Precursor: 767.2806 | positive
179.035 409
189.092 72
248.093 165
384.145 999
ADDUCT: [2M+H]+
FORMULA: C21H21NO6
FRAGMENTS: 384.145 C21H22NO6+; 248.093 C13H14NO4+; 189.092 C12H13O2+; 179.035 C9H7O4+
GROUPS: carboxylic acid, amide, benzene ring, pyrrolidine
SMILES: O=C(O)COc1cccc(C(=O)N2CCCC2c2cccc3c2OCCO3)c1
INSTRUMENT: Bruker timsTOF Pro 2
COLLISION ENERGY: stepped 20/40/60 eV
CCS: 258.9
